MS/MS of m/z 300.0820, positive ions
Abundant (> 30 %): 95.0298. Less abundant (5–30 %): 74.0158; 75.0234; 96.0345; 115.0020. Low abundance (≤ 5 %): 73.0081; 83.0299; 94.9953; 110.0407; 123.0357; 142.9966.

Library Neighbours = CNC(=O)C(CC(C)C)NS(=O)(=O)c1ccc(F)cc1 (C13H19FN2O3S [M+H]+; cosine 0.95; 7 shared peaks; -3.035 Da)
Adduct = [M+H]+
Formula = C12H14FN3O3S
Fragments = 142.9966 C6H4FOS+; 115.0020 C5H4FS+; 95.0298 C6H4F+; 75.0234 C6H3+
Smiles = CC(C)(C)c1nc(NS(=O)(=O)c2cccc(F)c2)no1
Name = N-(5-tert-butyl-1,2,4-oxadiazol-3-yl)-3-fluorobenzene-1-sulfonamide
Instrument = Bruker timsTOF Pro 2
Collision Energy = 60 eV
Ccs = 164.3
